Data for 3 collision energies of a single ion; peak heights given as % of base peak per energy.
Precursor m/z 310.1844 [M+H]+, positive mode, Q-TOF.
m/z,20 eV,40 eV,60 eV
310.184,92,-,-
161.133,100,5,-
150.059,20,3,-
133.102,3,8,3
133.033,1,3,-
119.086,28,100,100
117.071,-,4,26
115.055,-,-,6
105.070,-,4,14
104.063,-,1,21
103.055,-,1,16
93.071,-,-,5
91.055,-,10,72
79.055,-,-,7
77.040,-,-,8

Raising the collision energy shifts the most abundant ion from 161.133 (C12H17+) to 119.086 (C9H11+).
FRAGMENTS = 161.133 C12H17+; 150.059 C5H12NO2S+; 119.086 C9H11+; 117.071 C9H9+; 105.070 C8H9+; 104.063 C8H8+; 103.055 C8H7+; 91.055 C7H7+
FORMULA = C17H27NO2S
SMILES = CCc1ccc(C(C)(C)CNC2CCCS(=O)(=O)C2)cc1
